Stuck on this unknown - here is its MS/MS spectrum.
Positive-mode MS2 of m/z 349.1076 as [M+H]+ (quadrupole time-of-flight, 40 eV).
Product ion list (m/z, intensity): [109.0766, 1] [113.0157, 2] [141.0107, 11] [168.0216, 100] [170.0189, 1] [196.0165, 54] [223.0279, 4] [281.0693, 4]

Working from [M+H]+: M = 349.1076 - 1.0073 = 348.1003 Da.
Accurate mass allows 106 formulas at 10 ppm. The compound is C16H17ClN4O3 (+4.0 ppm, 10 rings plus double bonds).
The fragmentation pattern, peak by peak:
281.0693 C13H14ClN2O3+, loss of C3H4N2
223.0279 C10H8ClN2O2+, loss of C6H10N2O
196.0165 C9H7ClNO2+, loss of C7H11N3O
168.0216 C8H7ClNO+, loss of C8H11N3O2
141.0107 C7H6ClO+, loss of C9H12N4O2
Proposed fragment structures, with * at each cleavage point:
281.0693 *CC(C)NC(=O)CN1C(=O)COc2ccc(Cl)cc21
196.0165 *CN1C(=O)COc2ccc(Cl)cc21
141.0107 *COc1ccc(Cl)cc1*
Identified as CC(Cn1cccn1)NC(=O)CN1C(=O)COc2ccc(Cl)cc21 (molecular formula C16H17ClN4O3).
